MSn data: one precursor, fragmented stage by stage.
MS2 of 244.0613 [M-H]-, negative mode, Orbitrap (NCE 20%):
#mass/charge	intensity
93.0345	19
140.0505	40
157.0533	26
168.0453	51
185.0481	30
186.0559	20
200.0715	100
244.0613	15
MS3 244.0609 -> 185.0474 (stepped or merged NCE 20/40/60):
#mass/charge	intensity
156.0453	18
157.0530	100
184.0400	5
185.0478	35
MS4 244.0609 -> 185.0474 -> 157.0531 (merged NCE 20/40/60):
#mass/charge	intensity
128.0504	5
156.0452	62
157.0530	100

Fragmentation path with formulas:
C13H10NO4- -(C2H3O2)-> C11H7NO2- -(CO)-> C10H7NO-
formula	C13H11NO4
smiles	COc1ccccc1-n1cc(C(=O)O)ccc1=O
name	1-(2-methoxyphenyl)-6-oxo-1,6-dihydropyridine-3-carboxylic acid
